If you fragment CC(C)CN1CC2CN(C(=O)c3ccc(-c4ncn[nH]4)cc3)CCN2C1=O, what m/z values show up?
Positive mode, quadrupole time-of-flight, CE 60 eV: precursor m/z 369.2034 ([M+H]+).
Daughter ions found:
intense, over 30%	117.045, 144.056 [C8H6N3+]
moderate, 5 to 30%	90.034 [C6H4N+], 172.051 [C9H6N3O+]
faint, up to 5%	89.039 [C7H5+], 102.034 [C7H4N+], 116.050 [C8H6N+]
